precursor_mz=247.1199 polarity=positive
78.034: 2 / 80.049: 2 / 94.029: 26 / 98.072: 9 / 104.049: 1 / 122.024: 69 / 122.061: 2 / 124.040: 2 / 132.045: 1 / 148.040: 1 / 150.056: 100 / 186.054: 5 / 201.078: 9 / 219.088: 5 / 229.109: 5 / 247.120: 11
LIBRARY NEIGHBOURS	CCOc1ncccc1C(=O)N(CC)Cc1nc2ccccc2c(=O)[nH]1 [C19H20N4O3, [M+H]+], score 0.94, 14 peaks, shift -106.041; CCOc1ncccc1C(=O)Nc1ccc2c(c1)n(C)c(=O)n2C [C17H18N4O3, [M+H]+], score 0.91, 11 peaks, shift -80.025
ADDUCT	[M+H]+
FORMULA	C12H14N4O2
FRAGMENTS	201.078 C10H9N4O+, 150.056 C8H8NO2+, 122.024 C6H4NO2+, 98.072 C4H8N3+, 94.029 C5H4NO+
SMILES	CCOc1ncccc1C(=O)Nc1ccn(C)n1
INSTRUMENT	Bruker timsTOF Pro 2
COLLISION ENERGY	20/40/60 eV combined
